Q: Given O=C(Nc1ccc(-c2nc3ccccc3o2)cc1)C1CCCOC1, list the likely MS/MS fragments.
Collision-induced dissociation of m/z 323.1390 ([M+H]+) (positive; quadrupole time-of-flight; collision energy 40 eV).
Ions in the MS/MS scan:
# ProductMz	Intensity	Ion
118.0532	0.03
209.0717	0.03	C13H9N2O+
211.0874	1.00	C13H11N2O+
212.0713	0.19
223.0875	0.05	C14H11N2O+
237.0670	0.10	C14H9N2O2+
323.1395	0.10	C19H19N2O3+
Ion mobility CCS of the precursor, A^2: 182.4
